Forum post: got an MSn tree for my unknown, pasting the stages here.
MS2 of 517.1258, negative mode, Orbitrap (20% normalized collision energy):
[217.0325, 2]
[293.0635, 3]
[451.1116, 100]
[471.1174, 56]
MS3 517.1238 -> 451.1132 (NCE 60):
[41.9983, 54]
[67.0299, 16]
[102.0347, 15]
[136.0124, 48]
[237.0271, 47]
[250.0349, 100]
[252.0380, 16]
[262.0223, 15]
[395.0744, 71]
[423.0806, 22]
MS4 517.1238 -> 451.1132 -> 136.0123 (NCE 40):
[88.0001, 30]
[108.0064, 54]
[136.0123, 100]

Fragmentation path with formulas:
C23H17F4N6O4- -(CH3FO2)-> C22H14F3N6O2- -(C19H13N3O2)-> C3HF3N3-
{"adduct": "[M+HCOO]-", "formula": "C22H16F4N6O2", "smiles": "O=C(c1cc(Cc2n[nH]c(=O)c3ccccc23)ccc1F)N1CCn2nc(C(F)(F)F)nc2C1", "name": "Fluzoparib"}
